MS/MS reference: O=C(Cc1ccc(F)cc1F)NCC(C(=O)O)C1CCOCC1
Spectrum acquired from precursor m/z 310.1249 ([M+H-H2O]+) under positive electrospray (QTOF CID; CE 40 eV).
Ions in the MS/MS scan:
BIG PEAKS [over 30%]: m/z 95.0494
MID-SIZE PEAKS [5 to 30%]: m/z 127.0379 97.0635 81.0697 67.0543 93.0690 139.0753 91.0538
